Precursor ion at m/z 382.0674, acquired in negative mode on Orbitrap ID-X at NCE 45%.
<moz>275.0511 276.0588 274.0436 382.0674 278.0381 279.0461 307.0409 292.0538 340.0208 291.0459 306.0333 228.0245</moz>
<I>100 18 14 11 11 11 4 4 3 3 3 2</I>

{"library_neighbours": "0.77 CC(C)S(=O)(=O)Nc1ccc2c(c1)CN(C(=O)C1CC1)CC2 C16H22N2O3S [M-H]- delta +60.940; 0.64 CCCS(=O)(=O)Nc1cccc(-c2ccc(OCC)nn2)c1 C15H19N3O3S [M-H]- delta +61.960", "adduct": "[M-H]-", "formula": "C19H17N3O2S2", "precursor_ion": "C19H16N3O2S2-", "fragments": "340.0208 C16H10N3O2S2-; 276.0588 C16H10N3S-; 274.0436 C16H8N3S-", "smiles": "CC(C)S(=O)(=O)c1ccc2nccc(Nc3ccc4scnc4c3)c2c1"}
